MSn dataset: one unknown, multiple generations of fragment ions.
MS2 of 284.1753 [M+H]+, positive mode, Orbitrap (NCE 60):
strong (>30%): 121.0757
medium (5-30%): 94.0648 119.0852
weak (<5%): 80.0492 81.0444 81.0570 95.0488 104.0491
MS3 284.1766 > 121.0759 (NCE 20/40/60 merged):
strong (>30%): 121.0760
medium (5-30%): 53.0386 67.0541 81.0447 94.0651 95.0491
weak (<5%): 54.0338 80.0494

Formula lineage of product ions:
C17H22N3O+ -(C10H13NO)-> C7H9N2+
{"formula": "C17H21N3O", "smiles": "C1CCC(NC(=O)Cc2cccc(CC)c2)c2[nH]ncc21"}
